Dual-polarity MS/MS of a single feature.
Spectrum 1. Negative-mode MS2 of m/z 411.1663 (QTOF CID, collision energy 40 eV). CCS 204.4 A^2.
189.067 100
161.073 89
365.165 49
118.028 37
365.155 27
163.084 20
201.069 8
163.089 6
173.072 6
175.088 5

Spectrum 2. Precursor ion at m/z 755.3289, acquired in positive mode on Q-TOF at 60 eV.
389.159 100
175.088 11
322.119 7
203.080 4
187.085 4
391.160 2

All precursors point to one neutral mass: 366.1681 from 411.1663 as [M+HCOO]-, 366.1698 from 755.3289 as [2M+Na]+.
1. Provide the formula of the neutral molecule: C20H22N4O3
2. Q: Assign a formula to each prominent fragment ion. from the [2M+Na]+ precursor, 389.159 C20H22N4NaO3+; 322.119 C18H16N3O3+; 187.085 C9H12N2NaO+; 175.088 C10H11N2O+
3. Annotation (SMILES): n1(CC)c(=O)n(CC(=O)Nc2cccc(C(=O)NCC)c2)c2ccccc21
